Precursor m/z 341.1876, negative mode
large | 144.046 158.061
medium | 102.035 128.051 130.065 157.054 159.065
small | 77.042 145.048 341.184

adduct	[M-H]-
neutral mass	342.1943
candidate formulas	C13H32ClN4O2P (-0.8 ppm), C15H29F3N2OS (-1.1 ppm), C11H28FN6O3P (+1.2 ppm), C20H26N2O3 (+1.6 ppm), C17H33ClF2S (-3.2 ppm); 39 CHNOPSFCl formulas within 10 ppm
formula	C20H26N2O3
precursor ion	C20H25N2O3-
fragments	158.061 C10H8NO-; 157.054 C10H7NO-; 144.046 C9H6NO-; 130.065 C9H8N-; 128.051 C9H6N-
groups	amide; benzene ring; pyridine
smiles	CC(C)(C)C1OCCC1CNC(=O)Cn1ccc(=O)c2ccccc21
name	N-{[(2S,3R)-2-tert-butyloxolan-3-yl]methyl}-2-(4-oxo-1,4-dihydroquinolin-1-yl)acetamide
instrument	Bruker timsTOF Pro 2
collision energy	40 eV
ccs	186.8
